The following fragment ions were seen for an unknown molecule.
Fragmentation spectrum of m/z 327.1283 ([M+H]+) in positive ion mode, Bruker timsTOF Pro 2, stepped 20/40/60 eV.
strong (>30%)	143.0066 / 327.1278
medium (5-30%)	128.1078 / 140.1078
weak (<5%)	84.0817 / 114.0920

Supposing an [M+H]+ ion, M works out to 327.1283 - 1.0073 = 326.1210 Da.
Taking C16H20ClFN2O2 from the 53 candidates at 10 ppm (+4.0 ppm error, RDBE 7).
Going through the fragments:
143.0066 C7H5ClF+, loss of C9H16N2O2
140.1078 C8H14NO+, loss of C8H7ClFNO
128.1078 C7H14NO+, loss of C9H7ClFNO
Substructures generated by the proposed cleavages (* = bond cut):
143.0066 *Cc1ccc(F)cc1Cl
140.1078 *CC1CN(C2CC2)CCO1
128.1078 *C1CN(C2CC2)CCO1
Pretty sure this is O=C(Cc1ccc(F)cc1Cl)NCC1CN(C2CC2)CCO1 - formula checks out as C16H20ClFN2O2.
